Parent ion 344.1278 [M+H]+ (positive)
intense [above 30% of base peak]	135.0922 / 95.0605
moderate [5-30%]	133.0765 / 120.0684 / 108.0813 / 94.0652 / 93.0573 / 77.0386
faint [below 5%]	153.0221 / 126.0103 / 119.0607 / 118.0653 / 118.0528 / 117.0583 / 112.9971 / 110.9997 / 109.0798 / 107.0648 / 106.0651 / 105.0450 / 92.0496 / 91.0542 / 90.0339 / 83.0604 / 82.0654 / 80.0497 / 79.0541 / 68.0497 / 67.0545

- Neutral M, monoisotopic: 343.1200
- Neutral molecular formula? C17H18ClN5O
- Fragment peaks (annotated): 135.0922 C8H11N2+; 108.0813 C7H10N+; 95.0605 C5H7N2+; 94.0652 C6H8N+; 93.0573 C6H7N+
- List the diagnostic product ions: 77.0386 = phenyl
- Which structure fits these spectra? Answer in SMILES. Cn1cc(C2CCCN2Cc2nc(-c3ccccc3Cl)no2)cn1
- Instrument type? Bruker timsTOF Pro 2
- Which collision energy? 60 eV
- CCS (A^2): 180.5
